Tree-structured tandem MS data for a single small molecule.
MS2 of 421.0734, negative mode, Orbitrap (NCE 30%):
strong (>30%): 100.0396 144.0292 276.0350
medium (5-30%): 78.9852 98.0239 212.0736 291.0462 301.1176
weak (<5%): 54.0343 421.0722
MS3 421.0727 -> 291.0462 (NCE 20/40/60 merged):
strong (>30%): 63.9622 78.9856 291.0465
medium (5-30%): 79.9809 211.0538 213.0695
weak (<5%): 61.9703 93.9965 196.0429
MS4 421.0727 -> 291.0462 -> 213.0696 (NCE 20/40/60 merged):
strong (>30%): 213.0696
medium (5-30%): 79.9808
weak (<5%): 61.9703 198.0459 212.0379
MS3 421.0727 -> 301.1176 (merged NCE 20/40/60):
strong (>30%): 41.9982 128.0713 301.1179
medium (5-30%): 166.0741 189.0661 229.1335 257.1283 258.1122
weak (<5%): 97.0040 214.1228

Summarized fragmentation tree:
C15H21N2O8S2- -(C5H6O4)-> C10H15N2O4S2- -(CH2O2S)-> C9H13N2O2S-
Q: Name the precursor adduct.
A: [M-H]-
Q: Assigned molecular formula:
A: C15H22N2O8S2
Q: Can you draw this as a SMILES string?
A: c1cc(C)c(N(C)S(C)(=O)=O)c(C)c1S(=O)(=O)NC(CCC(=O)O)C(=O)O
